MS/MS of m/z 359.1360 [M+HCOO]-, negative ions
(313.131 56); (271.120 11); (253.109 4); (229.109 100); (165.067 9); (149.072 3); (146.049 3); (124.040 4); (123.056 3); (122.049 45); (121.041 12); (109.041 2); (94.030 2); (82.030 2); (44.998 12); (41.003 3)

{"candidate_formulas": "C16H18N4O3 (-0.3 ppm), C9H18N10OS (-2.5 ppm), C11H18F4N4O2 (+3.8 ppm), C13H19FN4O4 (-3.9 ppm); 21 CHNOPSFCl formulas within 5 ppm", "formula": "C16H18N4O3", "groups": "amide, aniline nitrogen, benzene ring", "smiles": "CC(=O)Nc1ccc(Oc2ccc(NC(C)=O)c(N)c2)cc1N", "instrument": "Orbitrap ID-X, MSn scans merged into one pseudo-MS2", "collision_energy": "stepped or merged NCE 15/20/40/60"}
